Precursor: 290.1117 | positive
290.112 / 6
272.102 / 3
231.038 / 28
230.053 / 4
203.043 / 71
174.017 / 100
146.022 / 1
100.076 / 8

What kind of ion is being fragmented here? [M+H]+
Based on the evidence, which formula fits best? C12H14F3N3O2
Give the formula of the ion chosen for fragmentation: C12H15F3N3O2+
Functional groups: amide, pyridine, trifluoromethyl
Annotated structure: CC(C)NC(=O)CNC(=O)c1cccnc1C(F)(F)F
Library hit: N-(propan-2-yl)-2-{[2-(trifluoromethyl)pyridin-3-yl]formamido}acetamide
Instrument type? Bruker timsTOF Pro 2
Which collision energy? 20 eV
CCS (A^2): 160.1
